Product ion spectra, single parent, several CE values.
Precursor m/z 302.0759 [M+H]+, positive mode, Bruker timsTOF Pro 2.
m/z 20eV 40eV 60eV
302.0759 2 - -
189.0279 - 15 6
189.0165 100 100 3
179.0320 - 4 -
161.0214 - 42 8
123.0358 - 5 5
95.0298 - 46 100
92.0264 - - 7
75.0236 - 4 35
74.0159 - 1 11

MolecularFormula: C12H10F3N3O3. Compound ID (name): N-[(3-methyl-1,2,4-oxadiazol-5-yl)methyl]-3-(trifluoromethoxy)benzamide. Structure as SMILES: Cc1noc(CNC(=O)c2cccc(OC(F)(F)F)c2)n1.
